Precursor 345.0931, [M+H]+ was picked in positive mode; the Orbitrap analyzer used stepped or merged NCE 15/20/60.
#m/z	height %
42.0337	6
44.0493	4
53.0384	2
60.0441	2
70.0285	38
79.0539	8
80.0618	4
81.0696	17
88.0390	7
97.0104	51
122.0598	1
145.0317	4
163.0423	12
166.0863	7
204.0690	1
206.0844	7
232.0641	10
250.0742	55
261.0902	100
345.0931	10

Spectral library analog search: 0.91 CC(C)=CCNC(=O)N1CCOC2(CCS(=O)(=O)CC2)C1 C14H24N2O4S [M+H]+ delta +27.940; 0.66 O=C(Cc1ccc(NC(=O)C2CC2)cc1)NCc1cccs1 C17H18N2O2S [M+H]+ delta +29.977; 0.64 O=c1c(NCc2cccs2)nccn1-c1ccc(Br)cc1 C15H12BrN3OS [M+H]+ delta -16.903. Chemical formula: C14H20N2O4S2. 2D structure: N1(C(=O)NCc2cccs2)CCOC2(CCS(=O)(=O)CC2)C1.
